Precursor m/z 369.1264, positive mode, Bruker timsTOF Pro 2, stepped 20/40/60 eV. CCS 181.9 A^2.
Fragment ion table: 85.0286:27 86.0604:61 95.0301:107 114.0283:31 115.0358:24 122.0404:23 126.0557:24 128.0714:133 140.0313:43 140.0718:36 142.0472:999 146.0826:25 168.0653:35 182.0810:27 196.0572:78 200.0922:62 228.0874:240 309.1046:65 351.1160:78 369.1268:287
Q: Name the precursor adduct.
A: [M+H]+
Q: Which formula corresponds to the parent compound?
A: C17H18F2N2O5
Q: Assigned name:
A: 2-{4-[1-(2,4-difluorophenyl)-5-oxopyrrolidine-3-carbonyl]morpholin-2-yl}acetic acid
Q: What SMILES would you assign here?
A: O=C(O)CC1CN(C(=O)C2CC(=O)N(c3ccc(F)cc3F)C2)CCO1
